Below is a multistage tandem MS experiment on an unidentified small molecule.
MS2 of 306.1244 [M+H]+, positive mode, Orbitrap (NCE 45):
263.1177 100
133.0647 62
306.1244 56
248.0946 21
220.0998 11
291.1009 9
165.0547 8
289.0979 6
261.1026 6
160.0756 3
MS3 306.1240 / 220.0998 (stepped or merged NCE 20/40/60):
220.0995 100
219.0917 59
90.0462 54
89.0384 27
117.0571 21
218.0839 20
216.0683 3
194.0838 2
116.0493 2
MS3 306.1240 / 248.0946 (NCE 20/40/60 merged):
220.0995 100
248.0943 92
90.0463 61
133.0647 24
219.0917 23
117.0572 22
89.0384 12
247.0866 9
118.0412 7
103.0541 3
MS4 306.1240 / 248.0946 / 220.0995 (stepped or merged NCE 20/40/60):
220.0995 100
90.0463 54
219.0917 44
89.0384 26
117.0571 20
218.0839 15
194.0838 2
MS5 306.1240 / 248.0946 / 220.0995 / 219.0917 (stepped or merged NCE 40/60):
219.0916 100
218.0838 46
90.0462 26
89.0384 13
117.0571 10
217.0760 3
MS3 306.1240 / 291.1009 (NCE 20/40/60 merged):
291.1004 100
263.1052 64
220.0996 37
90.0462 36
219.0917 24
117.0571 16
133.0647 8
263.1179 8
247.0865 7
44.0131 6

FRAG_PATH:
C18H16N3O2+, minus C3H4NO2 gives C15H12N2+
C18H16N3O2+, minus C2H4NO gives C16H12N2O+, minus CO gives C15H12N2+, minus H gives C15H11N2+
C18H16N3O2+, minus CH3 gives C17H13N3O2+
Elemental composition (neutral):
C18H15N3O2
Give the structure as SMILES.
COc1ccc(-c2ccnc(-c3ccc(C(N)=O)cc3)n2)cc1
